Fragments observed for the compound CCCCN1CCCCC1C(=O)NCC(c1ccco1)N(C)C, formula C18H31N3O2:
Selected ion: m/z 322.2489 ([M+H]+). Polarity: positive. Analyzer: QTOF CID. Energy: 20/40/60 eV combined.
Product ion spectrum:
+++, over 30%: 140.1442
++, 5 to 30%: 84.0820,277.1916,322.2496
+, up to 5%: 98.0976
Ion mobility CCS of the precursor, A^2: 182.5
